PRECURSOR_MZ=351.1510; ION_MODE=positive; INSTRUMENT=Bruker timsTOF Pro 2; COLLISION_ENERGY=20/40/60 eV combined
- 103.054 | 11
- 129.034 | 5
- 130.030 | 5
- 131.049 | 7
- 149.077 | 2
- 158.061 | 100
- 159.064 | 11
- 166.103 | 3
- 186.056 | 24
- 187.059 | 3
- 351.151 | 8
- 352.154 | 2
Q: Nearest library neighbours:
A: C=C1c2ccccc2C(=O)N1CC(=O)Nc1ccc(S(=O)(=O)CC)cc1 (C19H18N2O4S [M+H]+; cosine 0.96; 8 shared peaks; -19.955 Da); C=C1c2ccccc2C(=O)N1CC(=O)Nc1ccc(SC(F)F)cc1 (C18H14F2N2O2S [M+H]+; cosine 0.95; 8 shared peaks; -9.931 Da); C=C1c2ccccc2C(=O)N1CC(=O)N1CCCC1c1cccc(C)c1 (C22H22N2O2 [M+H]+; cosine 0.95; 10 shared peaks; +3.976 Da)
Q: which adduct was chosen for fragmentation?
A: [M+H]+
Q: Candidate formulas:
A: C15H24ClF5O (+0.4 ppm), C21H19FN2O2 (+1.9 ppm), C11H25F3N4OS2 (+4.4 ppm), C10H25ClF2N6OS (-8.5 ppm); 73 CHNOPSFCl formulas within 10 ppm
Q: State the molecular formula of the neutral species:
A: C21H19FN2O2
Q: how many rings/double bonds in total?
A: 13
Q: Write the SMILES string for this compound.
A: c12ccccc1C(=C)N(CC(=O)N1CCCC1c1cccc(F)c1)C2=O
